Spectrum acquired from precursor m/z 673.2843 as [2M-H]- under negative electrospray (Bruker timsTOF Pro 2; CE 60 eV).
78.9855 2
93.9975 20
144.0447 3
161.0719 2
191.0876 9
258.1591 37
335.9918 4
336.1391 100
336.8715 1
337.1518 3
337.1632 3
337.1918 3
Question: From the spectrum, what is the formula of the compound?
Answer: C16H23N3O3S
Question: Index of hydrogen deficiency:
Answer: 7
Question: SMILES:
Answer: c1ncccc1C1CC1C(=O)NCC1CCCC1NS(C)(=O)=O
